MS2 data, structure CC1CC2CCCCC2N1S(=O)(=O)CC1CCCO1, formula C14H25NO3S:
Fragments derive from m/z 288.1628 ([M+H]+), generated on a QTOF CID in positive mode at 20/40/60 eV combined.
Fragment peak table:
79.055:93 C6H7+
81.071:441 C6H9+
85.065:88 C5H9O+
96.082:83 C6H10N+
123.118:530 C9H15+
128.108:54
138.129:50 C9H16N+
149.028:391 C5H9O3S+
166.054:93 C5H12NO3S+
192.070:999 C7H14NO3S+
224.202:48
288.164:715 C14H26NO3S+
Ion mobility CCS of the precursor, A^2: 160.1
